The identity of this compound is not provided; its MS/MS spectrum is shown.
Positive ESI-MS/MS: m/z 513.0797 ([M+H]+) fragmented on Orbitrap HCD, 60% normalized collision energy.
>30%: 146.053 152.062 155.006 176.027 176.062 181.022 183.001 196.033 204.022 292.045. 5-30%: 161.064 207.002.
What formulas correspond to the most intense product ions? 196.033 C10H8ClFN+, 176.062 C9H7FN3+, 152.062 C7H7FN3+. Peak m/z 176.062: C9H7FN3+. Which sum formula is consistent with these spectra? C24H16Cl2F2N6O. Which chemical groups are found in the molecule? amide; benzene ring; pyridine; pyrazole; aryl fluoride; aryl chloride. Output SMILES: CC1=C(C(=O)Nc2cc3cn[nH]c3cc2F)C(c2ccc(Cl)cc2F)N=C(c2ccnc(Cl)c2)N1.
